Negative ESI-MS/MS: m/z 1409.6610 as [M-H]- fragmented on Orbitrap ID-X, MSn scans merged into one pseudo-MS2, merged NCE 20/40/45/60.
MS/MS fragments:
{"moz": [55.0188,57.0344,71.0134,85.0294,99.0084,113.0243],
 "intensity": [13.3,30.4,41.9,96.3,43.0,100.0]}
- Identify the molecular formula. C66H106O32
- Report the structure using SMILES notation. CC1OC(OC2C(C)OC(OC3C(OC(=O)C45CCC(C)(C)CC4C4=CCC6C7(C)CCC(OC8OC(C(=O)O)C(O)C(O)C8OC8OC(CO)C(O)C(OC9OC(C)C(O)C(O)C9O)C8O)C(C)(CO)C7CCC6(C)C4(C)CC5)OC(CO)C(O)C3O)C(O)C2O)C(O)C(O)C1O
